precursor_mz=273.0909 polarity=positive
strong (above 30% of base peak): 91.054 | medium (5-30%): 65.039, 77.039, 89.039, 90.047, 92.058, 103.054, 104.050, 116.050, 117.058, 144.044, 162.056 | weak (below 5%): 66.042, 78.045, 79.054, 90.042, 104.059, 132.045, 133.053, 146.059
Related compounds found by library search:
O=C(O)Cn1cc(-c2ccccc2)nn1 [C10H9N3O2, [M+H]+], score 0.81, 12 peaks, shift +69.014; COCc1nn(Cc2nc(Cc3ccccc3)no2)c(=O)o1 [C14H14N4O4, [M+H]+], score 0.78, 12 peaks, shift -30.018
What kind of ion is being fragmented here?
[M+H]+
Molecular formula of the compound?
C11H16N2O4S
Annotated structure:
CNS(=O)(=O)c1cccc(CNC(=O)COC)c1
MS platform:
Bruker timsTOF Pro 2
Energy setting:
60 eV
CCS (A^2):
161.1
